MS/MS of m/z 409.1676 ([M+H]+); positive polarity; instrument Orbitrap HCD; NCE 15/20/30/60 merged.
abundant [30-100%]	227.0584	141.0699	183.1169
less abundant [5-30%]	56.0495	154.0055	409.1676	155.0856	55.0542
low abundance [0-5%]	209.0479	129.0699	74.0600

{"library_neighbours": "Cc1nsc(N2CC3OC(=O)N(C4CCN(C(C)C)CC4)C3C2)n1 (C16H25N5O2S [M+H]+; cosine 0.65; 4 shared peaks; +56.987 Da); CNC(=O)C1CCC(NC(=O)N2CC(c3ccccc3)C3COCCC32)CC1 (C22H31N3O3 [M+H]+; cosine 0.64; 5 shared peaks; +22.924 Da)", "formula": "C24H25ClN2O2", "fragments": "227.0584 C10H12ClN2O2+, 183.1169 C14H15+, 141.0699 C11H9+", "groups": "alcohol; secondary amine; nitrile; benzene ring; aryl chloride", "smiles": "CC(C)(Cc1ccc2ccccc2c1)NCC(O)COc1cccc(Cl)c1C#N"}
